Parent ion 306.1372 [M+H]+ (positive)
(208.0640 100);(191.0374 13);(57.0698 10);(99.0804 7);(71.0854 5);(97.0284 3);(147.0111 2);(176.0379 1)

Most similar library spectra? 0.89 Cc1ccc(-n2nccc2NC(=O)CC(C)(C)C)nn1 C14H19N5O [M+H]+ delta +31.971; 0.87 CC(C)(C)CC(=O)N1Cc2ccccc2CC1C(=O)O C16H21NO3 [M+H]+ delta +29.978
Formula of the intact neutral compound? C13H23NO5S
Structure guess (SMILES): COC(=O)C1(CNC(=O)CC(C)(C)C)CC1S(C)(=O)=O
Substance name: rac-methyl (1R,2R)-1-[(3,3-dimethylbutanamido)methyl]-2-methanesulfonylcyclopropane-1-carboxylate
Instrument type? Orbitrap ID-X
Which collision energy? 30% (normalized)
